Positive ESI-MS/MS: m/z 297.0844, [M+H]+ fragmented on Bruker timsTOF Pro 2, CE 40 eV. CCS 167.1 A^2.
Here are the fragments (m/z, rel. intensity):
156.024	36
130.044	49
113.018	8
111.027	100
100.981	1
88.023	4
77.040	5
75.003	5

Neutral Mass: 296.0766
Precursor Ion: C12H17N4OS2+
Fragments: 156.024 C5H6N3OS+; 130.044 C4H8N3S+; 113.018 C4H5N2S+; 111.027 C6H7S+
Formula: C12H16N4OS2
Rdbe: 7
Groups: urea; thiophene
Smiles: CCc1nnc(NC(=O)N(C)C(C)c2cccs2)s1
